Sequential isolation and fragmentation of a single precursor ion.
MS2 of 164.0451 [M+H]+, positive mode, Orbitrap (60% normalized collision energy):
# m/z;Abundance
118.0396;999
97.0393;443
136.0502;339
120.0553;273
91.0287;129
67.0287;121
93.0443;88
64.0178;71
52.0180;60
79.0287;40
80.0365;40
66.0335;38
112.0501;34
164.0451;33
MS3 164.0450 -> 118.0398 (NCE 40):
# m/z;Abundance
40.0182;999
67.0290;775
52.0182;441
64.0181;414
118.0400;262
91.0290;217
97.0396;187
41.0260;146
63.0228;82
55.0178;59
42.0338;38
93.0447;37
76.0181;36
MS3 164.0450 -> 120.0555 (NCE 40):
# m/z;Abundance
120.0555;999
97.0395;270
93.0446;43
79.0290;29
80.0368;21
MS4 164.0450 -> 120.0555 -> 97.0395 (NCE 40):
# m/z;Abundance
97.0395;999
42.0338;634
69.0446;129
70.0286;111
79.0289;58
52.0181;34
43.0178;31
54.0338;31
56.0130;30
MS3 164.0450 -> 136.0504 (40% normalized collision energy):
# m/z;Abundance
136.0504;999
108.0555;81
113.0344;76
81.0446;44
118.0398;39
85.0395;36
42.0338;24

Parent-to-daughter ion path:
C7H6N3O2+ -(CH2O2)-> C6H4N3+
C7H6N3O2+ -(CO2)-> C6H6N3+
C7H6N3O2+ -(CO)-> C6H6N3O+
Q: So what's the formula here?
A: C7H5N3O2
Q: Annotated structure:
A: O=C(O)c1cnc2nccn2c1
Q: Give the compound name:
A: IMIDAZO[1,2-A]PYRIMIDINE-6-CARBOXYLIC ACID
